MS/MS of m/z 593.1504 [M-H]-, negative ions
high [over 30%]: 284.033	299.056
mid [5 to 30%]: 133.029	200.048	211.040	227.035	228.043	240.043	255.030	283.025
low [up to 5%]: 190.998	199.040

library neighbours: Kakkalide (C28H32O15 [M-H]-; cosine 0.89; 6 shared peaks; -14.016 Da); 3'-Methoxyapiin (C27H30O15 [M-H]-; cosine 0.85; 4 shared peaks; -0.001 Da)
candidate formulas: C32H32ClFN2O2S2 (-0.2 ppm), C27H30O15 (-1.3 ppm), C25H30ClF3N2O9 (-2.6 ppm), C32H29ClF2N2O3S (+3.6 ppm); 454 CHNOPSFCl formulas within 5 ppm
formula: C27H30O15
class: Phenylpropanoids and polyketides / Isoflavonoids
np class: Shikimates and Phenylpropanoids / Isoflavonoids / Isoflavones
smiles: Oc1ccc(-c2coc3cc(OC4OC(COC5OCC(O)C(O)C5O)C(O)C(O)C4O)c(OC)c(O)c3c2=O)cc1
name: Tectorigenin 7-O-xylosylglucoside
main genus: Pueraria
instrument: Orbitrap ID-X, MSn scans merged into one pseudo-MS2
collision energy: stepped or merged NCE 15/20/40/60
